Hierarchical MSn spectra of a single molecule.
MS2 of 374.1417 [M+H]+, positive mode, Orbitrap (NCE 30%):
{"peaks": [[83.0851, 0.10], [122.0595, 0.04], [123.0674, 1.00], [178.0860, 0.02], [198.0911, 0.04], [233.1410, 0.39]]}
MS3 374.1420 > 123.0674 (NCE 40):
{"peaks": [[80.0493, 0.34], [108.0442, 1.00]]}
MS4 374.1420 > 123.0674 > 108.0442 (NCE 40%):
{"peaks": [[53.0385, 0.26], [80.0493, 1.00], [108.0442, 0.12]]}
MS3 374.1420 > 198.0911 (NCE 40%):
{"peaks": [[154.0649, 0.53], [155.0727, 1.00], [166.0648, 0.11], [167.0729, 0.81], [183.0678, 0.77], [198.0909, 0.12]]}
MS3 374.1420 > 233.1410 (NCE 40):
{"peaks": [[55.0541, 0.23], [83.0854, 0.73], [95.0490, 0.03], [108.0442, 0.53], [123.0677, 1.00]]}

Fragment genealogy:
C20H24NO4S+ -(C13H15O3S)-> C7H9NO+ -(CH3)-> C6H6NO+
C20H24NO4S+ -(C7H12O3S)-> C13H12NO+
C20H24NO4S+ -(C6H5O2S)-> C14H19NO2+
{"formula": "C20H23NO4S", "smiles": "COc1ccc(N(C(=O)C2CCCCC2)S(=O)(=O)c2ccccc2)cc1"}
